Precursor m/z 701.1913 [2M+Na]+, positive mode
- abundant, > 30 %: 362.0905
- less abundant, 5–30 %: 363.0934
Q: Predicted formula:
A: C21H13N3O2
Q: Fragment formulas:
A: 362.0905 C21H13N3NaO2+
Q: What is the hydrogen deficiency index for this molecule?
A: 17
Q: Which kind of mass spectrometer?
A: Bruker timsTOF Pro 2
Q: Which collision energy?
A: stepped 20/40/60 eV
Q: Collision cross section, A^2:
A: 252.4
